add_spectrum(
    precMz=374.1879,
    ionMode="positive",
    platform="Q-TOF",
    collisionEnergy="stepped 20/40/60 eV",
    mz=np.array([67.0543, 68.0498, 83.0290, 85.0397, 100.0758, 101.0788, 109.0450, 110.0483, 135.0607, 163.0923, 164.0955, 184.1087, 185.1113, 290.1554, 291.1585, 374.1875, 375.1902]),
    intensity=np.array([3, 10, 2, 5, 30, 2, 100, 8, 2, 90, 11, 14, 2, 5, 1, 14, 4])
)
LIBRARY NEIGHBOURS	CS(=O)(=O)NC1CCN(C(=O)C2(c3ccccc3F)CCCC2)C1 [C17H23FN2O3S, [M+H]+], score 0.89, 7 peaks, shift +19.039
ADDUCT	[M+H]+
NEUTRAL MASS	373.1802
FORMULA	C20H24FN3O3
PRECURSOR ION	C20H25FN3O3+
FRAGMENTS	290.1554 C17H21FNO2+, 163.0923 C11H12F+, 109.0450 C7H6F+, 100.0758 C5H10NO+, 68.0498 C4H6N+
NAME	2-[(2R,4S)-1-[1-(3-fluorophenyl)cyclopentanecarbonyl]-4-methoxypyrrolidin-2-yl]-5-methyl-1,3,4-oxadiazole
SMILES	COC1CC(c2nnc(C)o2)N(C(=O)C2(c3cccc(F)c3)CCCC2)C1
